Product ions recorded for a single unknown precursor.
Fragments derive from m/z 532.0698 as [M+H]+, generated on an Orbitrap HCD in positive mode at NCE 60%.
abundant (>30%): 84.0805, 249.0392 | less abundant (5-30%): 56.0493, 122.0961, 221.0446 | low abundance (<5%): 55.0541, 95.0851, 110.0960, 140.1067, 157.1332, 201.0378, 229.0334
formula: C21H21F3IN3O2
class: Benzenoids > Benzene and substituted derivatives > Benzoic acids and derivatives
groups: amide, alcohol, secondary amine, aniline nitrogen, benzene ring, piperidine, aryl fluoride
smiles: O=C(c1ccc(F)c(F)c1Nc1ccc(I)cc1F)N1CC(O)(C2CCCCN2)C1
name: Cobimetinib
